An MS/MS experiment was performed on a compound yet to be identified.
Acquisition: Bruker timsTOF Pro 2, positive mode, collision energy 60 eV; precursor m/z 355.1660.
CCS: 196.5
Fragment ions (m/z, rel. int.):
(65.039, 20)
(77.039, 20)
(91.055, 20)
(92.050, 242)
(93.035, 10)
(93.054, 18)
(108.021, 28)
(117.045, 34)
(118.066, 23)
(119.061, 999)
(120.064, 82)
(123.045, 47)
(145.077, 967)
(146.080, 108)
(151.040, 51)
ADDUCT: [M+H]+
FRAGMENTS: 151.040 C8H7O3+; 145.077 C9H9N2+; 119.061 C7H7N2+
DIAGNOSTIC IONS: 77.039 = phenyl
FORMULA: C20H22N2O4
RDBE: 11
SMILES: c1c(COC(=O)c2ccc(OC(C)C)c(OC)c2)nc2ccc(C)cn12
NAME: {6-methylimidazo[1,2-a]pyridin-2-yl}methyl 3-methoxy-4-(propan-2-yloxy)benzoate
